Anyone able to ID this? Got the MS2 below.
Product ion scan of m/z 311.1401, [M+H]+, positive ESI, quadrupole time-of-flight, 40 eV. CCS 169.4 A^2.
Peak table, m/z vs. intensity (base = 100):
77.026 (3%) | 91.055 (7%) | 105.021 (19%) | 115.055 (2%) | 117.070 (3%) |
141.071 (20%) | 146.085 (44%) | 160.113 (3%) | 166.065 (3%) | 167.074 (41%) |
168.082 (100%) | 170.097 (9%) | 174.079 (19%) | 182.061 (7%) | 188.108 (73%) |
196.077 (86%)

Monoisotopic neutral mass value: 310.1317
What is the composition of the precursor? C18H19N2O3+
Label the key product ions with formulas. 188.108 C12H14NO+, 168.082 C12H10N+, 146.085 C9H10N2+
Determine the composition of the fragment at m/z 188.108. C12H14NO+
Loss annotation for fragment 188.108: C6H5NO2
Are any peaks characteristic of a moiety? 91.055 = benzyl/tropylium
Which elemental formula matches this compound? C18H18N2O3
Unsaturation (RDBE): 11
What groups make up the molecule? carboxylic acid; amide; benzene ring; pyridine; pyrrolidine
Translate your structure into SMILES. O=C(O)c1ccc(C(=O)N2CCCC2Cc2ccccc2)cn1
